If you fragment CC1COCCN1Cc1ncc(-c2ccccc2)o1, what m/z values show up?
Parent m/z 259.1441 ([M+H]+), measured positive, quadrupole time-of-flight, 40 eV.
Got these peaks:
>30%:
103.0545	114.0918 [C6H12NO+]
5-30%:
77.0389 [C6H5+]	105.0338	158.0604 [C10H8NO+]
CCS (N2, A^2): 162.9
